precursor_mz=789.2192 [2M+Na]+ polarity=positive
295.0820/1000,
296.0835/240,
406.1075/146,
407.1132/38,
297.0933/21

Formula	C21H18FNO5
Smiles	c1cccc(C(CNC(=O)c2ccc(COc3ccc(F)cc3)o2)C(=O)O)c1
Name	3-({5-[(4-fluorophenoxy)methyl]furan-2-yl}formamido)-2-phenylpropanoic acid
Instrument	Bruker timsTOF Pro 2
Collision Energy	60 eV
Ccs	275.6
